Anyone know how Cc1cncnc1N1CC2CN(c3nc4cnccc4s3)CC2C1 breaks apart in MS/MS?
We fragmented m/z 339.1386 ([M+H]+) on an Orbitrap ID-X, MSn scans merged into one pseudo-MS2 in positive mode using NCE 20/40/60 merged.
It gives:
{"masses": [44.0495, 66.0338, 67.0542, 68.0494, 78.0338, 93.0447, 95.0604, 110.0713, 122.0713, 136.0870, 137.0168, 152.0278, 160.0871, 164.0278, 174.1029, 178.0435, 202.0436, 204.0591, 230.0748, 339.1386],
 "heights": [27, 56, 26, 38, 62, 25, 231, 25, 164, 47, 334, 30, 42, 169, 34, 108, 43, 25, 34, 999]}
